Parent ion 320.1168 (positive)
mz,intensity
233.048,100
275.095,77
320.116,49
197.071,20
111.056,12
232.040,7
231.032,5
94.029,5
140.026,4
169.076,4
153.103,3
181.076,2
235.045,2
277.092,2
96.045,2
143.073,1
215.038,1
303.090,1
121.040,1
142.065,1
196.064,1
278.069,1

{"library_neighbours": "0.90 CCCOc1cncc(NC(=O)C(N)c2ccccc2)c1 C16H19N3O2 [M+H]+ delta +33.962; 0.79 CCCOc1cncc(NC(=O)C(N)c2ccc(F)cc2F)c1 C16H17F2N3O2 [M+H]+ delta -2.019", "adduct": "[M+H]+", "formula": "C16H18ClN3O2", "precursor_ion": "C16H19ClN3O2+", "groups": "amide; primary amine; benzene ring; pyridine; aryl chloride", "smiles": "CCCOc1cncc(NC(=O)C(N)c2cccc(Cl)c2)c1", "instrument": "Bruker timsTOF Pro 2", "collision_energy": "stepped 20/40/60 eV", "ccs": "185.2"}
